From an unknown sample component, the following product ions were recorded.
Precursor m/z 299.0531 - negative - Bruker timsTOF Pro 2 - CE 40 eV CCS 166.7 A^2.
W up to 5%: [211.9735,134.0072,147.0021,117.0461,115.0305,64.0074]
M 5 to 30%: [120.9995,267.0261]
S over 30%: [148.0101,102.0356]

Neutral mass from [M-H]-: 299.0531 + 1.0073 = 300.0604 Da.
Candidates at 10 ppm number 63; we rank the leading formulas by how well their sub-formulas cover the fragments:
C12H16N2O3S2 +0.5 ppm, 100%
C11H11F2N4O2P +5.4 ppm, 100%
C8H12F3N4O3P +1.5 ppm, 99%
C12H8N6O4 -1.1 ppm, 98%
Coverage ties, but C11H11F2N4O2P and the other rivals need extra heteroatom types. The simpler C12H16N2O3S2 is right (+0.5 ppm; RDBE 6).
Identify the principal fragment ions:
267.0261 C11H11N2O2S2-, loss of methanol (CH4O)
211.9735 C7H4N2O2S2-, loss of C5H11O
148.0101 C7H4N2S-, loss of C5H11O3S
134.0072 C7H4NS-, loss of C5H11NO3S
Substructure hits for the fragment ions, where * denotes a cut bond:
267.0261 *C(CC)CS(=O)(=O)Nc1nsc2ccccc12
211.9735 *S(=O)(=O)Nc1nsc2ccccc12
148.0101 *Nc1nsc2ccccc12
134.0072 *c1nsc2ccccc12
Assigned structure CCC(CS(=O)(=O)Nc1nsc2ccccc12)OC; molecular formula C12H16N2O3S2.
